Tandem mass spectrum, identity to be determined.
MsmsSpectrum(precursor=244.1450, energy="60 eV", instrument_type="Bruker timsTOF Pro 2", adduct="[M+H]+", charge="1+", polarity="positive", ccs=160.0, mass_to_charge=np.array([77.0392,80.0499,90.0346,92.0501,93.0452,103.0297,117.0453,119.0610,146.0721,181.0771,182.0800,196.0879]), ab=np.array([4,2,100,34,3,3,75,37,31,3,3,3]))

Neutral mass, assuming [M+H]+: 244.1450 - 1.0073 = 243.1377 Da.
Candidates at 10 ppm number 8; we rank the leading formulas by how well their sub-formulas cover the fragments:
C14H17N3O +2.3 ppm, 97%
C7H14FN9 +8.7 ppm, 73%
C11H18FN3O2 -2.4 ppm, 14%
C12H22NO2P -4.5 ppm, 14%
Most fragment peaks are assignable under C14H17N3O, so it is kept (+2.3 ppm, RDBE 8).
Annotated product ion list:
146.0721 C8H8N3+, loss of C6H10O
119.0610 C7H7N2+, loss of C7H11NO
117.0453 C7H5N2+, loss of C7H13NO
92.0501 C6H6N+, loss of C8H12N2O
90.0346 C6H4N+, loss of C8H14N2O
Q: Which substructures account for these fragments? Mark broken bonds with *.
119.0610 *c1nc(C)ccc1C#N
117.0453 *c1nc(C)ccc1C#N
92.0501 *c1ccc(C)nc1*
90.0346 *c1ccc(C)nc1*
Hence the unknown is Cc1ccc(C#N)c(N2CCC3(CCOC3)C2)n1, corresponding to C14H17N3O.
Can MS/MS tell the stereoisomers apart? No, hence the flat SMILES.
